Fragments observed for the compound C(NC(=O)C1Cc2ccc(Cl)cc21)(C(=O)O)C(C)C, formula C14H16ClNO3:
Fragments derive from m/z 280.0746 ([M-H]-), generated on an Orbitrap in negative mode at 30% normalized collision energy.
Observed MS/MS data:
    (41.9981 49)
    (116.0712 100)
    (137.0159 5)
    (139.0315 11)
    (153.0108 5)
    (165.0107 51)
    (236.0844 6)
    (280.0742 4)
